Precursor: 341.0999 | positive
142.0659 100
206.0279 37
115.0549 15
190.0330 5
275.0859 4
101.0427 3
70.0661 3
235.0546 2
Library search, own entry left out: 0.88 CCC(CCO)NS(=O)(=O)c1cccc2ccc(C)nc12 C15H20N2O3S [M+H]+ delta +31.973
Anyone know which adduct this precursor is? [M+H]+
Possible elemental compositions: C15H20N2O3S2 (+3.2 ppm), C10H13ClN10O2 (+4.3 ppm), C19H16O6 (-6.1 ppm); 92 CHNOPSFCl formulas within 10 ppm
Suggest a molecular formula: C15H20N2O3S2
Resolved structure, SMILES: CSCC(C)(O)CNS(=O)(=O)c1cccc2cc(C)cnc12
Common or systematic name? N-[2-hydroxy-2-methyl-3-(methylsulfanyl)propyl]-3-methylquinoline-8-sulfonamide
MS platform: Bruker timsTOF Pro 2
Collision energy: 40 eV
Collision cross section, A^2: 174.1
